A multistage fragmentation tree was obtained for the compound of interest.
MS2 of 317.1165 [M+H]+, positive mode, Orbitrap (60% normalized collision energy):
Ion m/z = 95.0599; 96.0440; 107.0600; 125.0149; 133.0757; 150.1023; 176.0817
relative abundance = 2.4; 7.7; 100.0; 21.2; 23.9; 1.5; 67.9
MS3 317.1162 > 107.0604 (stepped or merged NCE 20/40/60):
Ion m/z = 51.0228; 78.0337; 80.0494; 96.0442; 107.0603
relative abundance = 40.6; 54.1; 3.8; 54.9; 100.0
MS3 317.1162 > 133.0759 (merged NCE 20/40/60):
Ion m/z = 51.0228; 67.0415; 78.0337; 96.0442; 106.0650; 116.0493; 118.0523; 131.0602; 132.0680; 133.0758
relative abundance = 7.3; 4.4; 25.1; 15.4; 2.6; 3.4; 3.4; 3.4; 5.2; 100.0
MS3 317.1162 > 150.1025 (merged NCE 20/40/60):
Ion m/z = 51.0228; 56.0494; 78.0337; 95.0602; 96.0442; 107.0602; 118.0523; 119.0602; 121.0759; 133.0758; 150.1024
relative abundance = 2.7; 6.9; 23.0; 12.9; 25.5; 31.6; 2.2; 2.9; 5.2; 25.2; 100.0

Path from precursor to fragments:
C16H18ClN4O+ -(C10H11ClN2O)-> C6H7N2+
C16H18ClN4O+ -(C8H9ClN2O)-> C8H9N2+
C16H18ClN4O+ -(C8H6ClNO)-> C8H12N3+
Give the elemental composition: C16H17ClN4O. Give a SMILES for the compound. c1cccc(N2CC(NC(=O)NCc3ccc(Cl)cc3)C2)n1.
